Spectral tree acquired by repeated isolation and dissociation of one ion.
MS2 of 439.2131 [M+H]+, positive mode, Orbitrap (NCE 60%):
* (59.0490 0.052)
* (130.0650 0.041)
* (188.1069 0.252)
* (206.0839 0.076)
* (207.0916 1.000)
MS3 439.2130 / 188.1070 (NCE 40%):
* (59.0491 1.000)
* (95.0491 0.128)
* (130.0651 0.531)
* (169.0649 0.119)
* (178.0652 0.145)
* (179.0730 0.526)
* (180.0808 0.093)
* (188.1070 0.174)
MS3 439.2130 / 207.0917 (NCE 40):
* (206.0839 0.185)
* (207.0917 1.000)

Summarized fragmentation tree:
C27H27N4O2+, minus C15H13N3O gives C12H14NO+
C27H27N4O2+, minus C13H16N2O2 gives C14H11N2+
{"formula": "C27H26N4O2", "smiles": "COCCn1cc(CC(=O)NC(c2ccccc2)c2nc3ccccc3[nH]2)c2ccccc21", "name": "N-[1H-benzimidazol-2-yl(phenyl)methyl]-2-[1-(2-methoxyethyl)-1H-indol-3-yl]acetamide"}
